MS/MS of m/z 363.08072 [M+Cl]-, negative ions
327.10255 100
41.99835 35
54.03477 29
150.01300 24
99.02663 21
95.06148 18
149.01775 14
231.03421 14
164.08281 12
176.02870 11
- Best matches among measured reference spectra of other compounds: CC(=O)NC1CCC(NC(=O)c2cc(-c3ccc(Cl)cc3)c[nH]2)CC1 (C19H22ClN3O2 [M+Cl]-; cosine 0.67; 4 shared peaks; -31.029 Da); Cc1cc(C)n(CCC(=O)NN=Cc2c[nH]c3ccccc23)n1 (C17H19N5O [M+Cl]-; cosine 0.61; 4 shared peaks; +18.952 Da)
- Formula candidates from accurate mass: C10H19F2N4O4P (+0.4 ppm), C15H16N6OS (+2.1 ppm), C7H17F5N6OS (+2.6 ppm), C12H14F6N4 (-2.9 ppm), C22H16O3 (+4.2 ppm); 33 CHNOPSFCl formulas within 5 ppm
- What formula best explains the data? C15H16N6OS
- Which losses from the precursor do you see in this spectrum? ClH (hydrogen chloride) to 327.10255
- Do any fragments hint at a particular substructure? 41.99835 = cyanate
- SMILES: Cc1cc(C(=O)NC2CN(c3ncnc4ccsc34)C2)n(C)n1
- Instrument: Orbitrap ID-X, MSn scans merged into one pseudo-MS2
- Which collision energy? NCE 15/20/40/60 merged
